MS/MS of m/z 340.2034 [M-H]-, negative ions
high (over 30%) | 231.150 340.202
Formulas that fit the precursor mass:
C20H27N3O2 (+1.0 ppm), C12H31N5O4S (+2.9 ppm), C13H32N3O5P (+8.0 ppm), C16H23N9 (+8.9 ppm); 28 CHNOPSFCl formulas within 10 ppm
Q: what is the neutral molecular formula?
C20H27N3O2
Candidate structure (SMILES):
Cc1cccc(C2(NCC(=O)NCc3c(C)noc3C)CCCC2)c1
Instrument:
Bruker timsTOF Pro 2
Collision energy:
20 eV
CCS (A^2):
189.2
